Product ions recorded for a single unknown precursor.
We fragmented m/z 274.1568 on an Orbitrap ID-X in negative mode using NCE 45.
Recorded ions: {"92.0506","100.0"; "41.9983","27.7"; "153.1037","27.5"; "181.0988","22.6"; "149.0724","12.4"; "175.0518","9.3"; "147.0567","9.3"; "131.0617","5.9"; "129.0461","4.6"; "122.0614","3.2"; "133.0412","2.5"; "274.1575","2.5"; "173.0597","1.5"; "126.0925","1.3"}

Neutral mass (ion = [M-H]-): 274.1568 + 1.0073 = 275.1641 Da.
Candidates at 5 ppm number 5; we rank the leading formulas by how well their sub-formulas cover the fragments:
C15H21N3O2 +2.5 ppm, 100%
C12H22FN3O3 -1.6 ppm, 80%
C13H26NO3P -3.5 ppm, 58%
C8H21N9S 0.0 ppm, 44%
C14H26ClNO2 -4.1 ppm, 13%
The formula C15H21N3O2 best accounts for the observed fragments, at +2.5 ppm and RDBE 7.
Top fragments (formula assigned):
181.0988 C9H13N2O2-, loss of C6H7N
175.0518 C9H7N2O2-, loss of C6H13N
153.1037 C8H13N2O-, loss of C7H7NO
149.0724 C8H9N2O-, loss of C7H11NO
147.0567 C8H7N2O-, loss of C7H13NO
92.0506 C6H6N-, loss of C9H14N2O2
41.9983 CNO-, loss of C14H20N2O; cyanate
All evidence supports C15H21N3O2 with the connectivity Cc1ncccc1C(=O)NCC(=O)NC1CCCCC1.
